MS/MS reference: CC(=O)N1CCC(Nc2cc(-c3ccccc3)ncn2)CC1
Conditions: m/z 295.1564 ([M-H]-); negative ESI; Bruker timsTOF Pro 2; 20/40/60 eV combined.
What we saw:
295.1566 656 C17H19N4O-
253.1457 999 C15H17N4-
196.0879 118 C12H10N3-
170.0721 471 C10H8N3-
169.0767 94 C11H9N2-
143.0619 26 C9H7N2-
Collision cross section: 178.4
